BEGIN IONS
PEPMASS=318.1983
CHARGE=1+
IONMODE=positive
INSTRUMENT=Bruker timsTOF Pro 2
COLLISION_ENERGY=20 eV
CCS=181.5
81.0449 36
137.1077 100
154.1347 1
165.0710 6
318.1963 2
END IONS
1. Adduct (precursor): [M+H]+
2. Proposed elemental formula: C18H24FN3O
3. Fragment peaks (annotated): 165.0710 C10H10FO+; 137.1077 C8H13N2+; 81.0449 C4H5N2+
4. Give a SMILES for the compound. CC(C)(C)n1cc(CNC2CCCOc3ccc(F)cc32)cn1
